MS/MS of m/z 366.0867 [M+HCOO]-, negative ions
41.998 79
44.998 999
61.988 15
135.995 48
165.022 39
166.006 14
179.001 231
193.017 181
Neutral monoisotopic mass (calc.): 321.0880. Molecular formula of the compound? C15H16ClN3O3. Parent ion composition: C16H17ClN3O5-. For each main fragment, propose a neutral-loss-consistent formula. 193.017 C9H6ClN2O-; 179.001 C8H4ClN2O-; 41.998 CNO-. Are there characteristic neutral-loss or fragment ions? 41.998 = cyanate. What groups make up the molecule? amide; benzene ring; pyrimidine; aryl chloride. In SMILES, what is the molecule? O=C(Cn1cnc2cc(Cl)ccc2c1=O)NCC1CCCO1. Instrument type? Orbitrap ID-X. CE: 60% (normalized).
